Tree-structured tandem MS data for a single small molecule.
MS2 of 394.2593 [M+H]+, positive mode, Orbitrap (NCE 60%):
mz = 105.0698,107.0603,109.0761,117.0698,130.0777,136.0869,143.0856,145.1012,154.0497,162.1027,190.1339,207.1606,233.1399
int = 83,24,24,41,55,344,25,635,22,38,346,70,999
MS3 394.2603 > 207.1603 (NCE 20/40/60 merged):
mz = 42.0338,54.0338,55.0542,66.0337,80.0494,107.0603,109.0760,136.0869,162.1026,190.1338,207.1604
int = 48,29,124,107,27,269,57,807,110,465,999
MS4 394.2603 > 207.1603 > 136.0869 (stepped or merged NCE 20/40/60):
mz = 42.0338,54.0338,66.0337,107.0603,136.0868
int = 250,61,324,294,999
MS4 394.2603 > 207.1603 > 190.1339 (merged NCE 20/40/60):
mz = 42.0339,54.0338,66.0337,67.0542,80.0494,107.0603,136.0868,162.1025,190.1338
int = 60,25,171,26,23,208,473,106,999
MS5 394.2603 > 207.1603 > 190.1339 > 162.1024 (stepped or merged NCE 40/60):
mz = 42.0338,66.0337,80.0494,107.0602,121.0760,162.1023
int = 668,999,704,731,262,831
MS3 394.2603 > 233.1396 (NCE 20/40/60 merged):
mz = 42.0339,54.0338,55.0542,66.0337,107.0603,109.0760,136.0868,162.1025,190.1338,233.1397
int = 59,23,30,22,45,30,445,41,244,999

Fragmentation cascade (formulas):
C23H32N5O+ -(C12H13NO)-> C11H19N4+ -(C4H9N)-> C7H10N3+
C23H32N5O+ -(C12H13NO)-> C11H19N4+ -(H3N)-> C11H16N3+ -(C2H4)-> C9H12N3+
C23H32N5O+ -(C11H15N)-> C12H17N4O+
1. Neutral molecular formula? C23H31N5O
2. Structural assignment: Cc1ccc2c(c1)C(NC(=O)NC1CCN(c3cc(C)nc(C)n3)CC1)CCC2
